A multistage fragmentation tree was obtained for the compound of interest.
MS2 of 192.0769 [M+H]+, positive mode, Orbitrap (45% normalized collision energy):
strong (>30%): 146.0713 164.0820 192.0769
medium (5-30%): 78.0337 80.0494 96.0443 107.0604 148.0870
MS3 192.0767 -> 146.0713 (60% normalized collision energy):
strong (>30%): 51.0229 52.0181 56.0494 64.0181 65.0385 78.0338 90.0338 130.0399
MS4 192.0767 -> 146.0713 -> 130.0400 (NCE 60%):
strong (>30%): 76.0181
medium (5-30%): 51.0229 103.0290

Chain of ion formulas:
C9H10N3O2+ -(CH2O2)-> C8H8N3+ -(CH4)-> C7H4N3+
1. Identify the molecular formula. C9H9N3O2
2. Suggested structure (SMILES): n1(C)nc(C)c2cc(C(=O)O)cnc21
3. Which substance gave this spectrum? 1,3-dimethyl-1H-pyrazolo[3,4-b]pyridine-5-carboxylic acid
